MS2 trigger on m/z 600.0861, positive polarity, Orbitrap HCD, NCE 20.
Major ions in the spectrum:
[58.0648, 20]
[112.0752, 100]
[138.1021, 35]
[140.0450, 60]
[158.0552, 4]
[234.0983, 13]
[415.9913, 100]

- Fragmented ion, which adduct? [M]+
- What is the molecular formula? C24H24BrClN9O3+
- Which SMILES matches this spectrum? [O-][N+](=O)c1ncn(C)c1C[N+](C)(C)CC=CC(=O)Nc1cc2c(Nc3ccc(Cl)c(Br)c3)ncnc2cn1
- Name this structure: Tarloxotinib
